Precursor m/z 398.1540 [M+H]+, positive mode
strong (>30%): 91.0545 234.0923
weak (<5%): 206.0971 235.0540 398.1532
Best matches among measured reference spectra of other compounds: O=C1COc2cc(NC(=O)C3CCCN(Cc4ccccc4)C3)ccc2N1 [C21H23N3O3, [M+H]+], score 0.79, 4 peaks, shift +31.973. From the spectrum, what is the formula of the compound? C21H23N3O3S. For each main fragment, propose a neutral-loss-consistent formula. 234.0923 C16H12NO+, 91.0545 C7H7+. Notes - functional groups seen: amide; sulfonamide; benzene ring; indole. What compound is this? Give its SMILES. O=C(NCCN1CCCS1(=O)=O)c1cn(Cc2ccccc2)c2ccccc12. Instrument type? Bruker timsTOF Pro 2. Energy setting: 20/40/60 eV combined. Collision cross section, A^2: 194.2.
